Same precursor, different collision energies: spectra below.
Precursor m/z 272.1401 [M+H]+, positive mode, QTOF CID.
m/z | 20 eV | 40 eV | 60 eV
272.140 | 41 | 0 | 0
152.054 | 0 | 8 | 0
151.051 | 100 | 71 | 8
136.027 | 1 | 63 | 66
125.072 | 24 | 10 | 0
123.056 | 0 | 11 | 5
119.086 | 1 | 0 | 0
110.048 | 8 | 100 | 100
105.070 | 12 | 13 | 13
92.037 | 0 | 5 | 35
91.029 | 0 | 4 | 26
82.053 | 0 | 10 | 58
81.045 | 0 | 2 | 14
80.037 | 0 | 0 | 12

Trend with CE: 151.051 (C7H7N2O2+) dominant early, 110.048 (C5H6N2O+) dominant late.
fragments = 151.051 C7H7N2O2+, 136.027 C6H4N2O2+, 125.072 C6H9N2O+, 123.056 C6H7N2O+, 110.048 C5H6N2O+, 105.070 C8H9+, 92.037 C5H4N2+, 91.029 C5H3N2+
formula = C15H17N3O2
smiles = COc1ncccc1NC(=O)NC(C)c1ccccc1
